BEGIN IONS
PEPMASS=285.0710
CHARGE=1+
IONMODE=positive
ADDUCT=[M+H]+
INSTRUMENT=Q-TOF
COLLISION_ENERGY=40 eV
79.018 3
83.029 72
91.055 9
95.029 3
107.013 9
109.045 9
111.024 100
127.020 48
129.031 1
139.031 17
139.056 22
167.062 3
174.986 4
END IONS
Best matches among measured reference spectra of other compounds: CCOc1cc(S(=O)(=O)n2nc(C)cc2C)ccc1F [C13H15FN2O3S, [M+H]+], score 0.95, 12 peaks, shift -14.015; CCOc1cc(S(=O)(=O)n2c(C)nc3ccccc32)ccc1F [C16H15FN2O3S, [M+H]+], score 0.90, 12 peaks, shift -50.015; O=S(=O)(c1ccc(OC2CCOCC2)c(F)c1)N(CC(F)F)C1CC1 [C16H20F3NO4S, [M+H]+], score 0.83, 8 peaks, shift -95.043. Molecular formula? C12H13FN2O3S. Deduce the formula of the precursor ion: C12H14FN2O3S+. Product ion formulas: 139.056 C8H8FO+, 111.024 C6H4FO+, 109.045 C7H6F+, 91.055 C7H7+, 83.029 C5H4F+. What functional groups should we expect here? benzene ring, pyrazole, aryl fluoride. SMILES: CCOc1cc(S(=O)(=O)n2ccc(C)n2)ccc1F. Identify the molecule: 1-(3-ethoxy-4-fluorobenzenesulfonyl)-3-methyl-1H-pyrazole.
